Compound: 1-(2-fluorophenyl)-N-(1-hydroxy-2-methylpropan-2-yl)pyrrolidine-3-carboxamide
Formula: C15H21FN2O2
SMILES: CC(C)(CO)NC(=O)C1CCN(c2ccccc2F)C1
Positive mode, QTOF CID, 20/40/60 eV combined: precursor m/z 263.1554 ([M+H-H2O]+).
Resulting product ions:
Intense, >30%: 140.1064 [C8H14NO+],191.0982 [C11H12FN2+],263.1552 [C15H20FN2O+]
Moderate, 5-30%: 72.0806 [C4H10N+],77.0388 [C6H5+],124.0563 [C7H7FN+],192.1060 [C11H13FN2+]
Faint, <5%: 68.0507 [C4H6N+],72.0453 [C3H6NO+],86.0609 [C4H8NO+],96.0367 [C6H5F+],137.0633 [C8H8FN+],141.0677,152.1059 [C9H14NO+],192.0954
CCS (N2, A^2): 155.9
